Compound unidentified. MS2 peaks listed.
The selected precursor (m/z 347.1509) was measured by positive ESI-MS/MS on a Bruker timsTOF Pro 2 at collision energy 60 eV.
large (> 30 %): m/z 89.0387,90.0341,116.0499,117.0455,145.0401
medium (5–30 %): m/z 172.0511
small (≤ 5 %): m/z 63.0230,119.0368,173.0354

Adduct [M+H]+ -> M = 347.1509 - 1.0073 = 346.1436 Da
Formula: C20H18N4O2, +1.9 ppm, RDBE 14 (one of 72 candidates at 10 ppm).
Subformula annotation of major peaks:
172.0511 C9H6N3O+, loss of C11H13NO
145.0401 C8H5N2O+, loss of C12H14N2O
117.0455 C7H5N2+, loss of C13H14N2O2
116.0499 C8H6N+, loss of C12H13N3O2
89.0387 C7H5+, loss of C13H14N4O2
Bond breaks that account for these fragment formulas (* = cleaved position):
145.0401 *c1n[nH]c2ccccc2c1=O
116.0499 *Cc1ccc(C#N)cc1
89.0387 *Cc1ccc(*)cc1
Formula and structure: C20H18N4O2; CC(C)N(Cc1ccc(C#N)cc1)C(=O)c1n[nH]c2ccccc2c1=O
